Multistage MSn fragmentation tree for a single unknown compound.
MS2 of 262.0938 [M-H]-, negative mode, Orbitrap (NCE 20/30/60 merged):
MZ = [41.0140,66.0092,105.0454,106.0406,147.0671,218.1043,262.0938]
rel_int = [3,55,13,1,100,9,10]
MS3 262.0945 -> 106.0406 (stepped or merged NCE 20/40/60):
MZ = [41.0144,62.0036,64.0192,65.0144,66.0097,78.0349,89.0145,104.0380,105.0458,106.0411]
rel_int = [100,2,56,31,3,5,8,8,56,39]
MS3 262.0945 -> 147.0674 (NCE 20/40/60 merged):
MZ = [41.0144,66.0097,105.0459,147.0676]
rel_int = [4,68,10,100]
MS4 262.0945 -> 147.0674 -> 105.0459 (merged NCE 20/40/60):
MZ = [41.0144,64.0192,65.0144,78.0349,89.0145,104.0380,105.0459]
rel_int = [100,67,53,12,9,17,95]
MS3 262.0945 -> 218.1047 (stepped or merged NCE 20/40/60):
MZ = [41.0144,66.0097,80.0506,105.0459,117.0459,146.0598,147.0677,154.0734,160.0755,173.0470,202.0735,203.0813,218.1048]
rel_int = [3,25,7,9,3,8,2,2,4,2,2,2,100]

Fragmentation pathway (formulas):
C11H12N5O3- -(C4H5NO3)-> C7H7N4- -(CH2N2)-> C6H5N2-
C11H12N5O3- -(CO2)-> C10H12N5O-
Question: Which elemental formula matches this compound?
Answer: C11H13N5O3
Question: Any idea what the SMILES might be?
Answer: Cc1cc(C)n2nc(C(=O)N(C)CC(=O)O)nc2n1
